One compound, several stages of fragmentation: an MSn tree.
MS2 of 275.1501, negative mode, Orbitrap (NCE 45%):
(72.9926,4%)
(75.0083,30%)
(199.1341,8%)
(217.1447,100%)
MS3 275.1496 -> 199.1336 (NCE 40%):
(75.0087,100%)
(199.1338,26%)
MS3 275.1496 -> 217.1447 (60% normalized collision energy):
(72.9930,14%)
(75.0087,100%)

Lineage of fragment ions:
C13H23O6- -(C2H4O3)-> C11H19O3-
C13H23O6- -(C2H2O2)-> C11H21O4-
Which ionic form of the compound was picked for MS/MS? [M-H]-. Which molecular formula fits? C13H24O6. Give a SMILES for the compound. C(OCCCCCCCCCOCC(=O)O)C(=O)O.
